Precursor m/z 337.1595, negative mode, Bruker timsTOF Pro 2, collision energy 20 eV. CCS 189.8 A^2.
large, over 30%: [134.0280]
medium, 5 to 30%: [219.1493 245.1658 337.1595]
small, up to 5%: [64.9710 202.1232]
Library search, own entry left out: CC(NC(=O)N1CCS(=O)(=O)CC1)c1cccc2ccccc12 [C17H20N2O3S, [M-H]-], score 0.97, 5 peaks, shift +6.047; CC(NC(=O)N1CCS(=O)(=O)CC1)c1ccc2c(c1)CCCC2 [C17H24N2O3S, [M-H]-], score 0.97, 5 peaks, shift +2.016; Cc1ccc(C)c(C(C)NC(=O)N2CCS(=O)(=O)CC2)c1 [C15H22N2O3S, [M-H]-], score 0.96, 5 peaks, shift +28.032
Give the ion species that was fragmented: [M-H]-
So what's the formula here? C17H26N2O3S
Rings/DBs: 6
Predicted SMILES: CC(NC(=O)N1CCS(=O)(=O)CC1)c1ccc(C(C)(C)C)cc1
